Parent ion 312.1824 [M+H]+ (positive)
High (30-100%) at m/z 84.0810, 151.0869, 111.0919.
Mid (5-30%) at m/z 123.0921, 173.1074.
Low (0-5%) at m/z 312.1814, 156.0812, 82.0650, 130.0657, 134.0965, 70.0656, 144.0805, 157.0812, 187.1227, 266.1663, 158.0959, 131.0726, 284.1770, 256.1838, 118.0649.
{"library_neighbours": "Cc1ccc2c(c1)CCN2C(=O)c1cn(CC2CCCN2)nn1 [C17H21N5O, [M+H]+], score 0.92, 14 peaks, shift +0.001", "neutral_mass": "311.1746", "candidate_formulas": "C9H23ClFN9 (+0.7 ppm), C17H21N5O (+1.6 ppm), C9H25N7O3S (+3.7 ppm), C13H29NO5S (-4.9 ppm), C11H26ClN5O3 (+8.7 ppm); 20 CHNOPSFCl formulas within 10 ppm", "formula": "C17H21N5O", "diagnostic_ions": "70.0656 = pyrrolinium (proline/pyrrolidine immonium)", "smiles": "n1nn(CC2CCCN2)cc1C(=O)N1c2ccccc2CC1C", "instrument": "Bruker timsTOF Pro 2", "collision_energy": "20/40/60 eV combined", "ccs": "180.2"}
